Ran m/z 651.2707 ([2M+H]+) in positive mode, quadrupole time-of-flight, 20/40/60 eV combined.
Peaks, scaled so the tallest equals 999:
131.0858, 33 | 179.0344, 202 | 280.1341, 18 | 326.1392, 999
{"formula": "C19H19NO4", "fragments": "326.1392 C19H20NO4+, 179.0344 C9H7O4+, 131.0858 C10H11+", "smiles": "C(=O)(c1cccc(OCC(=O)O)c1)N1Cc2ccccc2CC1C"}
